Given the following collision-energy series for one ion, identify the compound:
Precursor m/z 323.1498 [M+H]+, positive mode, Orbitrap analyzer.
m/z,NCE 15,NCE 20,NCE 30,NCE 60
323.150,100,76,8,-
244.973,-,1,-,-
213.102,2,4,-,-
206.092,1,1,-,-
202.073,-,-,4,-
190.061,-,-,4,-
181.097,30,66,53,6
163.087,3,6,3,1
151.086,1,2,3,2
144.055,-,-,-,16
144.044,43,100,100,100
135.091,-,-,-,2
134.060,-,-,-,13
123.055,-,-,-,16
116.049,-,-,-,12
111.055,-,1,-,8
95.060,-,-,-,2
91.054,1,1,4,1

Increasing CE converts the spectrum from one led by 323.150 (C18H19N4O2+) to one led by 144.044 (C9H6NO+).
{"fragments": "144.055 C8H6N3+; 144.044 C9H6NO+; 134.060 C8H8NO+; 123.055 C6H7N2O+; 116.049 C8H6N+", "formula": "C18H18N4O2", "smiles": "Cc1ccc(=O)n(CC2CN(C(=O)c3ccc4cc[nH]c4c3)C2)n1"}
